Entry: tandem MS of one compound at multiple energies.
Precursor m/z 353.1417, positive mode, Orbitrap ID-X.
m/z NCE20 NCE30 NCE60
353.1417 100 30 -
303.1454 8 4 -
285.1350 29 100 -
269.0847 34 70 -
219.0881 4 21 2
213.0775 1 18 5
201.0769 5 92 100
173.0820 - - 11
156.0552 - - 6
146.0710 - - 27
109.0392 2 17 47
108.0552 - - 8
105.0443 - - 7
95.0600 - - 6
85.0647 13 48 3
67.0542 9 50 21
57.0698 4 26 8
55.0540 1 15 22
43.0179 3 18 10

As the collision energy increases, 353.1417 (C16H19F2N4O3+) gives way to 201.0769 (C10H9N4O+) as the dominant ion.
{"adduct": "[M+H]+", "formula": "C16H18F2N4O3", "smiles": "Cc1c(C(=O)Nc2ccc(OC(F)F)nc2)cnn1C1CCOCC1"}
